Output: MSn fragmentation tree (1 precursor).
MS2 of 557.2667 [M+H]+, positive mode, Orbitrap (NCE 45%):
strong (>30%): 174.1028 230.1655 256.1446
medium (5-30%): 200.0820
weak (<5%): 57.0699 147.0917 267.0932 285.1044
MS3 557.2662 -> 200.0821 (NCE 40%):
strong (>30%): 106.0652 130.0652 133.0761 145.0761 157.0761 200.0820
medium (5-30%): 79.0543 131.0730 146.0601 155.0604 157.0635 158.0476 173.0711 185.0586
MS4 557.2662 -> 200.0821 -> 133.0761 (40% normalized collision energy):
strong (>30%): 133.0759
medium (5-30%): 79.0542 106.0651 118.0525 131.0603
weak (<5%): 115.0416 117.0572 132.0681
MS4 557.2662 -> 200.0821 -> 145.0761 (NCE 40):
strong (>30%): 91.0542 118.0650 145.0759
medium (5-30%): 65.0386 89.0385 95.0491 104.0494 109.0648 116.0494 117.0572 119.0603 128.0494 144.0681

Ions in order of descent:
C31H34FN6O3+ -(C20H24FN3O2)-> C11H10N3O+ -(C3HNO)-> C8H9N2+
C31H34FN6O3+ -(C20H24FN3O2)-> C11H10N3O+ -(C2HNO)-> C9H9N2+
- Anyone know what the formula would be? C31H33FN6O3
- Structure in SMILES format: Cc1ccc(-n2nc(C(C)(C)C)cc2NC(=O)NCc2cc(F)ccc2Oc2ccc3c(cnn3CCO)c2)cc1
- Name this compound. Pexmetinib
